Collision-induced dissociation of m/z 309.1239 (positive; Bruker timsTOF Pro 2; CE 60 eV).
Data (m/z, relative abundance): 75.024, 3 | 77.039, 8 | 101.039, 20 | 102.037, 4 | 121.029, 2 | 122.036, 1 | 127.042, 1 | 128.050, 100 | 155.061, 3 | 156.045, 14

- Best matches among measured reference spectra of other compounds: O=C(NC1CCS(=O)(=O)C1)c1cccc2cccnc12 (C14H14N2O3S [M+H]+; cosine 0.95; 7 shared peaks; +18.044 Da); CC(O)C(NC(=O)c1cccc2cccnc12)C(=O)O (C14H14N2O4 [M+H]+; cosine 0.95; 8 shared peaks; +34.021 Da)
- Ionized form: [M+H]+
- Monoisotopic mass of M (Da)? 308.1161
- What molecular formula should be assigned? C18H16N2O3
- What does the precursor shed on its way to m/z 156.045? C8H11NO2
- Annotated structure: c1cc(C(=O)Nc2ccc(OC)c(OC)c2)c2ncccc2c1
